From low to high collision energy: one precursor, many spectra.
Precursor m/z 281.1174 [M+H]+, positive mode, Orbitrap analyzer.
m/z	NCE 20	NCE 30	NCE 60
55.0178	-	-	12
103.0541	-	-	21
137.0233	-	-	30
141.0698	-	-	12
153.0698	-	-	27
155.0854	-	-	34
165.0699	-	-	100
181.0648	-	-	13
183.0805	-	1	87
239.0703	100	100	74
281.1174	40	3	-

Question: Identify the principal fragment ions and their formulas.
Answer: 239.0703 C15H11O3+, 103.0541 C8H7+
Question: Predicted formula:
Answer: C18H16O3
Question: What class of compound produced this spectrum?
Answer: Isoflavonoids / Isoflav-2-enes
Question: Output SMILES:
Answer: CC(C)Oc1ccc2c(=O)c(-c3ccccc3)coc2c1
Question: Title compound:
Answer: ipriflavone
